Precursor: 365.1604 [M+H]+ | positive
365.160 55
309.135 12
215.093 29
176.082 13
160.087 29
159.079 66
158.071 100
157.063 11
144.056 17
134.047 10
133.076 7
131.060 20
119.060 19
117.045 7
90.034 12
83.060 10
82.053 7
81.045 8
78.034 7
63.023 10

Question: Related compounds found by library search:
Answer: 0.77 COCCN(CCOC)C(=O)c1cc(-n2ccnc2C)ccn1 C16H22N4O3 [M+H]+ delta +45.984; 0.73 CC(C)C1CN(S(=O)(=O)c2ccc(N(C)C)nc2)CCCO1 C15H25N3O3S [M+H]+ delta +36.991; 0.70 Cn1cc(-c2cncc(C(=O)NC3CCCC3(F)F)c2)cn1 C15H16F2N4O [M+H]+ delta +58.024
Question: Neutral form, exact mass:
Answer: 364.1535
Question: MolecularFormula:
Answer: C20H20N4O3
Question: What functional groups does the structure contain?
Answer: amide, benzene ring, pyridine, imidazole
Question: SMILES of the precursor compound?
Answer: Cc1nccn1-c1ccnc(C(=O)NCCc2ccc3c(c2)OCCO3)c1
Question: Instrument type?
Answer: Orbitrap ID-X, MSn scans merged into one pseudo-MS2
Question: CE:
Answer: merged NCE 20/40/60
